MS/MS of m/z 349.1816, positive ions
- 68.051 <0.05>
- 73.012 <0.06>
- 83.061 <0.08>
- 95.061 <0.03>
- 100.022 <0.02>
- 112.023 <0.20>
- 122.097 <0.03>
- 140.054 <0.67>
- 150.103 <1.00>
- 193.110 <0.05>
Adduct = [M+H]+
Formula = C16H24N6OS
Smiles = C(C)c1nc2n(n1)CCCC2NC(=O)NC(CC)c1ncc(C)s1
Name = 3-{2-ethyl-5H,6H,7H,8H-[1,2,4]triazolo[1,5-a]pyridin-8-yl}-1-[1-(5-methyl-1,3-thiazol-2-yl)propyl]urea
Instrument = Bruker timsTOF Pro 2
Collision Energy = 60 eV
Ccs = 184.9
